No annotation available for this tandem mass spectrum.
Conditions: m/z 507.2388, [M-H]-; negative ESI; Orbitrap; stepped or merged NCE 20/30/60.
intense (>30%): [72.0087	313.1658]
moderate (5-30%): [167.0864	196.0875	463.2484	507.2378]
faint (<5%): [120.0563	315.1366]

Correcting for [M-H]-, the parent compound comes out at 507.2388 + 1.0073 = 508.2461 Da.
Candidate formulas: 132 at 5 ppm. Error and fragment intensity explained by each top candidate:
C26H32F4N4O2 -0.1 ppm, 100%
C24H29FN10O2 +0.4 ppm, 100%
C25H33N8O2P -0.7 ppm, 100%
C23H36N6O5S -1.4 ppm, 100%
C31H32N4O3 -2.7 ppm, 100%
Result: C31H32N4O3 (-2.7 ppm, RDBE 18). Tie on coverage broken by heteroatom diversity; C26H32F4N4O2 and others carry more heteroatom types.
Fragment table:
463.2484 C30H31N4O-, loss of carbon dioxide (CO2)
313.1658 C17H21N4O2-, loss of C14H10O
196.0875 C12H10N3-, loss of C19H21NO3
167.0864 C13H11-, loss of C18H20N4O3
120.0563 C6H6N3-, loss of C25H25NO3
72.0087 C2H2NO2-, loss of C29H29N3O
Class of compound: Benzene and substituted derivatives / Diphenylmethanes
Answer: C31H32N4O3, C(c1ccc(N(C)C)c(C)c1)n1cnc2c1CC(C(=O)O)N(C(=O)C(c1ccccc1)c1ccccc1)C2
Be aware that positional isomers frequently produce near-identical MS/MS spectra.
